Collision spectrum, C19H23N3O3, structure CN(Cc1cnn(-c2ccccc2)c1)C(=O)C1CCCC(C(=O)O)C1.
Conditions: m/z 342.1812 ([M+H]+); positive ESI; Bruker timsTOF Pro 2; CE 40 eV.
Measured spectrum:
Weak, 0-5%: 81.0706 [C6H9+] 109.0653 [C7H9O+] 117.0580 127.0763 [C7H11O2+] 142.0526 [C9H6N2+] 156.0694 [C10H8N2+]
Medium, 5-30%: 128.0501 [C9H6N+] 130.0660 [C9H8N+]
Strong, 30-100%: 157.0765 [C10H9N2+]
